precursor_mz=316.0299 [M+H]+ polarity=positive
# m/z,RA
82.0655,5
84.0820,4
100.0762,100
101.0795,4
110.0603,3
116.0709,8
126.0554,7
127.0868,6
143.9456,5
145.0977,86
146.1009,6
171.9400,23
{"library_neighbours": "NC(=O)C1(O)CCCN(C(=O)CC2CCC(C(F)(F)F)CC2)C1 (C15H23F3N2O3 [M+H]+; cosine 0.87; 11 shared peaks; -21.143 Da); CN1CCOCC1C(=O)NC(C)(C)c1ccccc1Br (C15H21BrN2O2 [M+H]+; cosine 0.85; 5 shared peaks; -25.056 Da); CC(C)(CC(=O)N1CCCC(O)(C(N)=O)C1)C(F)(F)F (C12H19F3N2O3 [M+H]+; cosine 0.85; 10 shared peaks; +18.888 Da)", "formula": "C11H14BrN3O3", "groups": "amide; alcohol; piperidine; aryl bromide", "smiles": "NC(=O)C1(O)CCCN(C(=O)c2cc(Br)c[nH]2)C1", "instrument": "Bruker timsTOF Pro 2", "collision_energy": "40 eV", "ccs": "160.8"}
